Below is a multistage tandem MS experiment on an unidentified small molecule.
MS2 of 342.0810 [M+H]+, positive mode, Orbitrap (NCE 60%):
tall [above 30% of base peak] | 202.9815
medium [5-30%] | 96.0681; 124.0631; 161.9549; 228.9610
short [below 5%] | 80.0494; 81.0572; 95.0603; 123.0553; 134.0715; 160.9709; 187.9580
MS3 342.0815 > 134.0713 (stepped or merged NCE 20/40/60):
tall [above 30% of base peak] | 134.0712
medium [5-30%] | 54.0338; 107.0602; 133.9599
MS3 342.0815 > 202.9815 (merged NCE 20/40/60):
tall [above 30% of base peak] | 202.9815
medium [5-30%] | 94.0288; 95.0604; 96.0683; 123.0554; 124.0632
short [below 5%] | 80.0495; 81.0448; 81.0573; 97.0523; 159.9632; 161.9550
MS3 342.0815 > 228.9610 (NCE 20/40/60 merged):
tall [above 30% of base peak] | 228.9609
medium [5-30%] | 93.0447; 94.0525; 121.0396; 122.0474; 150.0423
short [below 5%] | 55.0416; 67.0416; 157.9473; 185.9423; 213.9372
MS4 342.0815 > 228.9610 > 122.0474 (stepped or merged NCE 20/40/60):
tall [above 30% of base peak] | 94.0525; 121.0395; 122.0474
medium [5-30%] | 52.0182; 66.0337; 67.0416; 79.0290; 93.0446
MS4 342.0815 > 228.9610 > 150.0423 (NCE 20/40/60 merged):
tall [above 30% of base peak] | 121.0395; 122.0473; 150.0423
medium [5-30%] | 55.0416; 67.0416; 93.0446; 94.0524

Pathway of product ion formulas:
C14H21BrN3O2+ -(C7H13BrO2)-> C7H8N3+
C14H21BrN3O2+ -(C8H13NO)-> C6H8BrN2O+
C14H21BrN3O2+ -(C7H15N)-> C7H6BrN2O2+ -(CBrO)-> C6H6N2O+
C14H21BrN3O2+ -(C7H15N)-> C7H6BrN2O2+ -(Br)-> C7H6N2O2+
1. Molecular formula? C14H20BrN3O2
2. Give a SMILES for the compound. CC(C)C1(CNC(=O)Nc2cc(=O)n(C)cc2Br)CC1
3. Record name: 1-(5-bromo-1-methyl-2-oxo-1,2-dihydropyridin-4-yl)-3-{[1-(propan-2-yl)cyclopropyl]methyl}urea
